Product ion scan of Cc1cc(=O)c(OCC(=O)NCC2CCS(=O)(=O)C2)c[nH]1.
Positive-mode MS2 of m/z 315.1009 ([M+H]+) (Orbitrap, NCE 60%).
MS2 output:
strong	133.076
medium	96.044 132.068 134.060
weak	70.065 78.033 106.065 107.060 110.060 116.049 117.056 118.052 131.060 184.054
